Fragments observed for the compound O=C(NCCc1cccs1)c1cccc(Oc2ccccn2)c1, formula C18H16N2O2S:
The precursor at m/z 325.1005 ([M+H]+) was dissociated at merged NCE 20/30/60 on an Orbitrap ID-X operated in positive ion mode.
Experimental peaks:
>30% | 111.026 [C6H7S+] 170.060 [C11H8NO+] 198.055 [C12H8NO2+] 215.082 [C12H11N2O2+]
5-30% | 67.054 [C5H7+] 325.101 [C18H17N2O2S+]
<5% | 95.049 [C6H7O+]
